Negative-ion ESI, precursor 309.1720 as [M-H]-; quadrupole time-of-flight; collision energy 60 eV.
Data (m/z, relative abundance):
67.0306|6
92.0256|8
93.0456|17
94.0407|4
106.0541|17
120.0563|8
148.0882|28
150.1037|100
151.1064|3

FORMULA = C18H22N4O
SMILES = C1CCCN(C(=O)NC2CCc3ccccc32)C1c1ncc[nH]1
